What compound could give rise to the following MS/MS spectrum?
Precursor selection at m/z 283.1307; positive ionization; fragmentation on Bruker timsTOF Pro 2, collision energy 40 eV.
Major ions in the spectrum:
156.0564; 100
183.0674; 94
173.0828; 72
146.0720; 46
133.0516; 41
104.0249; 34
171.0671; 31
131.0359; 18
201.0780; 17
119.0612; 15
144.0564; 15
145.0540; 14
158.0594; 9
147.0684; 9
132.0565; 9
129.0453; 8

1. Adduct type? [M+H]+
2. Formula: C14H14N6O
3. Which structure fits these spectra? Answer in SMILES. N#Cc1nccnc1N1CCC(c2nc(C3CC3)no2)C1
